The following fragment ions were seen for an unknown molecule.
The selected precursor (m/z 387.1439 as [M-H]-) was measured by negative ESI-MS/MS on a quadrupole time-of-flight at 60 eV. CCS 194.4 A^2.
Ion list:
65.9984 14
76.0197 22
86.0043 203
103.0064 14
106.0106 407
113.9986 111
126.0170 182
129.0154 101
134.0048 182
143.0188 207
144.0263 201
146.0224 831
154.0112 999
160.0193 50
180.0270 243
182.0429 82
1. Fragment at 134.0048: C7HFNO-
2. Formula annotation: C20H19F3N4O
3. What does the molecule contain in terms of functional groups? amide; aniline nitrogen; benzene ring; pyrazole; aryl fluoride
4. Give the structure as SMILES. Cc1nn(-c2ccccc2)c(C)c1NC(C)C(=O)Nc1ccc(F)c(F)c1F
